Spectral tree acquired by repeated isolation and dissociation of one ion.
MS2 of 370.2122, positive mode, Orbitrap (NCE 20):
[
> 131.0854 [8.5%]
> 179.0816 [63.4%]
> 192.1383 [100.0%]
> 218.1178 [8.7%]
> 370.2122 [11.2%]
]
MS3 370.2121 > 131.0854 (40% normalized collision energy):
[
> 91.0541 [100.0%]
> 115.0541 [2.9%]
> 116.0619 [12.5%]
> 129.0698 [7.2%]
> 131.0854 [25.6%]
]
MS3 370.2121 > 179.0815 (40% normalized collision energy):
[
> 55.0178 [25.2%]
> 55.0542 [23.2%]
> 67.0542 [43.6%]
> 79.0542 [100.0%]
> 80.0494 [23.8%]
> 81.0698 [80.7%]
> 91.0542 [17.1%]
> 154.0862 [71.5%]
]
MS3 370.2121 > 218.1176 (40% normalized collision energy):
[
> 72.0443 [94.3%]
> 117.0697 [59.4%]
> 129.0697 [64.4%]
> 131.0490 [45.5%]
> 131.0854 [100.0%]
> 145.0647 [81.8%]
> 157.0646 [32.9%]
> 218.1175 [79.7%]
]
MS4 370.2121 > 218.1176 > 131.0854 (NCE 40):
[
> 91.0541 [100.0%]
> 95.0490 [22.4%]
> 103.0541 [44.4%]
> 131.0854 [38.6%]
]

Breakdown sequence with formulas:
C21H28N3O3+ -(C11H17N3O3)-> C10H11+
C21H28N3O3+ -(C12H17NO)-> C9H11N2O2+
C21H28N3O3+ -(C8H12N2O)-> C13H16NO2+ -(C3H5NO2)-> C10H11+
adduct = [M+H]+
formula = C21H27N3O3
name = 2-(2-phenylethyl)-N-[(4,5,6,7-tetrahydro-1,2-benzoxazol-3-yl)methyl]morpholine-4-carboxamide
smiles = O=C(NCc1noc2c1CCCC2)N1CCOC(CCc2ccccc2)C1
